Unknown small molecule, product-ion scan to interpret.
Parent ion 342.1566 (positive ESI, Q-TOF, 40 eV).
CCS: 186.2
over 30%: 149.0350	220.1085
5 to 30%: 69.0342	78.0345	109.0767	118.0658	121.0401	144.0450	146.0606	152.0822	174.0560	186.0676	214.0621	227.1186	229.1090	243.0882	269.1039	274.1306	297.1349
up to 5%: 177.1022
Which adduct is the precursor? [M+H]+. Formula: C17H19N5O3. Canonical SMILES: O=C(N)c1ccc(C(=O)N2CCCC(c3noc(C4CC4)n3)C2)cn1.
